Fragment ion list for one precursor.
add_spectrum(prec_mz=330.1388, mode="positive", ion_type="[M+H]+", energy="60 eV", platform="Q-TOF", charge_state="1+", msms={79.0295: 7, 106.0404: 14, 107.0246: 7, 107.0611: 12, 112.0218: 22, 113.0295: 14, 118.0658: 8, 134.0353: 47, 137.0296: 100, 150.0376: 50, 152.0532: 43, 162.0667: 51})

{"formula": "C16H19N5OS", "smiles": "Cc1csc(C(NC(=O)Nc2cnc(C3CC3)nc2)C2CC2)n1"}
